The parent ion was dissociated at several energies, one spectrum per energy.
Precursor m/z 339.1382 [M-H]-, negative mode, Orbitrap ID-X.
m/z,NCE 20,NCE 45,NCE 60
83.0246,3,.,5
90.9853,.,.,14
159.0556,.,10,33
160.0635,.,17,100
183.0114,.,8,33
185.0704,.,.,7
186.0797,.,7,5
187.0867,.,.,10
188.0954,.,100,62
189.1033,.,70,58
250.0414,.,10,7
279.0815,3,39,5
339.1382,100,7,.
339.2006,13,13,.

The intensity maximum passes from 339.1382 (C16H23N2O4S-) at low energy to 160.0635 (C9H8N2O-) at high energy.
{"formula": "C16H24N2O4S", "smiles": "C(C)(C)OCCS(=O)(=O)Nc1ccc2c(c1)CCC(=O)N2CC"}
